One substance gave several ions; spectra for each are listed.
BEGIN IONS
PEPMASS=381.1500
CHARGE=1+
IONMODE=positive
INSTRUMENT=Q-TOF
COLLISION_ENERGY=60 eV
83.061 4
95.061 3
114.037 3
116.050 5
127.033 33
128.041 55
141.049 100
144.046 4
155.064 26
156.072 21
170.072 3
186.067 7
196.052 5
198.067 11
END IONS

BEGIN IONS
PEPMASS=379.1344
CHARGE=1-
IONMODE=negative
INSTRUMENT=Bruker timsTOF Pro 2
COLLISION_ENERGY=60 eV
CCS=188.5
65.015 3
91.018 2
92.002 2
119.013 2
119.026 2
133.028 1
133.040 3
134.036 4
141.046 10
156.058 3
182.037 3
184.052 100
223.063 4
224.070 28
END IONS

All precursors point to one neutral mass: 380.1427 from 381.1500 as [M+H]+, 380.1417 from 379.1344 as [M-H]-.
1. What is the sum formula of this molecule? C19H20N6OS
2. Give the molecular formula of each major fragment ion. from the [M+H]+ precursor, 156.072 C7H12N2S+, 155.064 C7H11N2S+, 141.049 C6H9N2S+, 128.041 C5H8N2S+, 127.033 C5H7N2S+
3. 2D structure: CC(C)c1cnc(SCc2nc3c(cnn3-c3ccccc3)c(=O)[nH]2)n1C
